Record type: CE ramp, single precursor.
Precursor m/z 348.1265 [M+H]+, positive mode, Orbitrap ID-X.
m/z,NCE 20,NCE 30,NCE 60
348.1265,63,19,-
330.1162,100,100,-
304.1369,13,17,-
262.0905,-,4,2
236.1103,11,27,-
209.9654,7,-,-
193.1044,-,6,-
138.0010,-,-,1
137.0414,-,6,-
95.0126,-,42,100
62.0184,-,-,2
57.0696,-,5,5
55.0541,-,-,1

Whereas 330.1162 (C18H20NO3S+) is the most intense fragment under gentle conditions, 95.0126 (C5H3O2+) prevails under harsh ones.
1. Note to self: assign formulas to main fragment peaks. 330.1162 C18H20NO3S+, 304.1369 C17H22NO2S+, 236.1103 C13H18NOS+, 95.0126 C5H3O2+
2. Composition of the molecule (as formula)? C18H21NO4S
3. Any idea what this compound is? CaCCinh-A01
4. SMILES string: C(C)(C)(C)C1CCc2c(sc(NC(=O)c3ccco3)c2C(=O)O)C1
